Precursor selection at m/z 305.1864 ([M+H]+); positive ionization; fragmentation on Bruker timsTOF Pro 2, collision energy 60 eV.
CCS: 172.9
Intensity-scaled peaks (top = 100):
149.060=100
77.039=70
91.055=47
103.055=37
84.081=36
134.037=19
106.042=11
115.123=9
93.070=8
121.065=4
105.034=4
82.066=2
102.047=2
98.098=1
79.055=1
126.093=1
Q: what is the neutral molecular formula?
C17H24N2O3
Inferred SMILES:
CCc1ccc(C(=O)N(C)CC2CCN(C(C)=O)C2)c(O)c1
